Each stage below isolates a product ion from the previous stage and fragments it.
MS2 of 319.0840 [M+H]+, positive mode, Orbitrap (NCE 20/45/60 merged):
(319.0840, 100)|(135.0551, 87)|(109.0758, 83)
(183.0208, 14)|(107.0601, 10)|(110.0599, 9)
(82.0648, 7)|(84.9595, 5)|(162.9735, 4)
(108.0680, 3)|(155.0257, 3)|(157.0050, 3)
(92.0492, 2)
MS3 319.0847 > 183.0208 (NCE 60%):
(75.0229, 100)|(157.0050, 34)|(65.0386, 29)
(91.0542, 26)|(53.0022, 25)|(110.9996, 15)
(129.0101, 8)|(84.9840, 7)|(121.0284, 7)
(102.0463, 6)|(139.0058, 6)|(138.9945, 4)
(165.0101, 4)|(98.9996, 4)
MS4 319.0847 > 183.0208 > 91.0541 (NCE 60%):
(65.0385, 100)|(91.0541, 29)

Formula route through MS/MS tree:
C16H16ClN2O3+ -(C7H8N2O)-> C9H8ClO2+ -(C2HClO2)-> C7H7+
FORMULA	C16H15ClN2O3
SMILES	Cc1ccncc1NC(=O)Cc1cc(Cl)c2c(c1)OCCO2
